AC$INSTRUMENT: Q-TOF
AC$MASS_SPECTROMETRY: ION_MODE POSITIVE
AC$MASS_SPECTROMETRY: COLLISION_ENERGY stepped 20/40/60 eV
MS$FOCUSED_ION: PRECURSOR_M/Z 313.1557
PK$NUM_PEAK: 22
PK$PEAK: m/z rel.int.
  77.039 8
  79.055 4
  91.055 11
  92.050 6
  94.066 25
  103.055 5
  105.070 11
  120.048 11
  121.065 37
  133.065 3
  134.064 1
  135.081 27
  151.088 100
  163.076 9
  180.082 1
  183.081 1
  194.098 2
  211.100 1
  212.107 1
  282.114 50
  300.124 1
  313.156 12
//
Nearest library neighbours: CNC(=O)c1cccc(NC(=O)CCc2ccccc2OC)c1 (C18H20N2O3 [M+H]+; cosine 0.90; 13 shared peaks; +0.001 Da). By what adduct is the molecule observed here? [M+H]+. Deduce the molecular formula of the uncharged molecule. C18H20N2O3. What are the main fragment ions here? 282.114 C17H16NO3+; 163.076 C10H11O2+; 151.088 C8H11N2O+; 135.081 C9H11O+; 121.065 C8H9O+; 105.070 C8H9+; 94.066 C6H8N+; 91.055 C7H7+. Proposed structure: CNC(=O)c1cccc(NC(=O)CCc2cccc(OC)c2)c1.
